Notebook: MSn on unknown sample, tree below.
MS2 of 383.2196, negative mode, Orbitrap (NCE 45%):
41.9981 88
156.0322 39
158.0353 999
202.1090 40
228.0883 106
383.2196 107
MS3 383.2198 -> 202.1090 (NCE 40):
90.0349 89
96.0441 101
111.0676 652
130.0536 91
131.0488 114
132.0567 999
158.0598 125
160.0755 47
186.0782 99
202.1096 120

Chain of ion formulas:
C20H27N6O2- -(C10H15NO2)-> C10H12N5-
Name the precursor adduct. [M-H]-. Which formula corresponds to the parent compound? C20H28N6O2. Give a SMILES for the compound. CN(C)c1ncn(-c2cccc(NC(=O)N3CCC(C4CCOCC4)C3)c2)n1.
